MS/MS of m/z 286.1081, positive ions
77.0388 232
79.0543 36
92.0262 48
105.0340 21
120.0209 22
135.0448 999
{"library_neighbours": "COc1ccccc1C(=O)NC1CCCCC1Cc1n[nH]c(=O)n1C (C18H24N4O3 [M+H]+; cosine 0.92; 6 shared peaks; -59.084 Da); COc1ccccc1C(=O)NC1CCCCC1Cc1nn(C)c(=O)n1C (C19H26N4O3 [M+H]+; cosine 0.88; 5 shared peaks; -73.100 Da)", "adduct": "[M+H]+", "formula": "C16H15NO4", "fragments": "135.0448 C8H7O2+, 92.0262 C6H4O+, 79.0543 C6H7+, 77.0388 C6H5+", "smiles": "O(C)c1ccccc1C(=O)Nc1cccc(C(=O)OC)c1", "instrument": "Bruker timsTOF Pro 2", "collision_energy": "40 eV", "ccs": "167.9"}
